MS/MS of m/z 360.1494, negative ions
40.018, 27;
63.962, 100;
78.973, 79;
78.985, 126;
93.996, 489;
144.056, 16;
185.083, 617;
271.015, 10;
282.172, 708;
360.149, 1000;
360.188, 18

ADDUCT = [M-H]-
FORMULA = C17H23N5O2S
SMILES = Cc1nc(NC2CCCC2CNS(C)(=O)=O)cc(-c2ccccn2)n1
INSTRUMENT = Orbitrap ID-X
COLLISION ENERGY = NCE 20/45/60 merged
